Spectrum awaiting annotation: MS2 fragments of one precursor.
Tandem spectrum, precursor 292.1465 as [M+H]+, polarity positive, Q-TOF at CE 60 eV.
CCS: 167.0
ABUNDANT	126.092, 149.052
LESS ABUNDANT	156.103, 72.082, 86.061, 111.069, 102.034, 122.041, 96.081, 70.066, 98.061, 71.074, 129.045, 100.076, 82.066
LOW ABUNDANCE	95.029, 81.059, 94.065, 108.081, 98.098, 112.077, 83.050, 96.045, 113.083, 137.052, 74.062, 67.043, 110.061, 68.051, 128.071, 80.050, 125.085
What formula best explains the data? C15H18FN3O2
Identify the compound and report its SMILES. Fc1cccc2[nH]c(CN3CCOC4(CCOC4)C3)nc12
